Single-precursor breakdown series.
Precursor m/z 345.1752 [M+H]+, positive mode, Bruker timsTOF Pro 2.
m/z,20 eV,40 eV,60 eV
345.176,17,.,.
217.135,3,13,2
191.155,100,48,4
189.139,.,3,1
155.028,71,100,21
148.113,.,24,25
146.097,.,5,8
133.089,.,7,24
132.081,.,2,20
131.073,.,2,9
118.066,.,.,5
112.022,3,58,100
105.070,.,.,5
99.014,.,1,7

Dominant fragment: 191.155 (C12H19N2+) at low energy, 112.022 (C5H6NS+) at high energy.
{"fragments": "217.135 C13H17N2O+; 191.155 C12H19N2+; 155.028 C6H7N2OS+; 148.113 C10H14N+; 133.089 C9H11N+; 132.081 C9H10N+; 112.022 C5H6NS+", "formula": "C18H24N4OS", "smiles": "Cc1cccc(N2CCN(C(=O)NCCc3nccs3)CC2)c1C"}
